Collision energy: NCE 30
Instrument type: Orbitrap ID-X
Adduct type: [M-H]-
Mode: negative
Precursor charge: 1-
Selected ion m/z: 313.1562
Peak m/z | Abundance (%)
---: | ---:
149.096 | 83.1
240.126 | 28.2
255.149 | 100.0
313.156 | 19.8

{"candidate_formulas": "C18H22N2O3 (+1.4 ppm), C15H26ClF3O (+3.3 ppm), C8H23FN8O2S (-4.4 ppm); 19 CHNOPSFCl formulas within 5 ppm", "formula": "C18H22N2O3", "smiles": "COc1ccc(NC(=O)COc2ccc(C(C)(C)C)cc2)cn1"}
